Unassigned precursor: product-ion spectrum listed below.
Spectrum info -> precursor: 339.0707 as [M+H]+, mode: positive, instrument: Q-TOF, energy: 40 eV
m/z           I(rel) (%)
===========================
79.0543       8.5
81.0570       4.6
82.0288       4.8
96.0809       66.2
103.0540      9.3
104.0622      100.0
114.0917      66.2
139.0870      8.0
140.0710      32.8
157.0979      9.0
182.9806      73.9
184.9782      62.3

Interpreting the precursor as [M+H]+ gives M = 339.0707 - 1.0073, i.e. 338.0634 Da.
The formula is C15H19BrN2O2 (+1.3 ppm, RDBE 7).
Formulas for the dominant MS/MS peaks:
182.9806 C8H8Br+, loss of C7H12N2O2
157.0979 C7H13N2O2+, loss of C8H7Br
140.0710 C7H10NO2+, loss of C8H10BrN
139.0870 C7H11N2O+, loss of C8H9BrO
114.0917 C6H12NO+, loss of C9H8BrNO
104.0622 C8H8+, loss of C7H12BrN2O2
103.0540 C8H7+, loss of C7H13BrN2O2
96.0809 C6H10N+, loss of C9H10BrNO2
79.0543 C6H7+, loss of C9H13BrN2O2
Verdict: N-[(1R)-1-(4-bromophenyl)ethyl]-8-oxa-3-azabicyclo[3.2.1]octane-3-carboxamide, formula C15H19BrN2O2, SMILES CC(NC(=O)N1CC2CCC(C1)O2)c1ccc(Br)cc1.
